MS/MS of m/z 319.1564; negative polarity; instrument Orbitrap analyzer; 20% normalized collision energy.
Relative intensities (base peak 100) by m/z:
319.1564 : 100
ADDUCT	[M-H]-
CANDIDATE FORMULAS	C19H20N4O (-0.1 ppm), C19H28S2 (+1.4 ppm), C13H25ClF4N2 (-1.8 ppm), C16H29FOS2 (-2.2 ppm), C18H24O5 (+4.1 ppm); 15 CHNOPSFCl formulas within 5 ppm
FORMULA	C19H20N4O
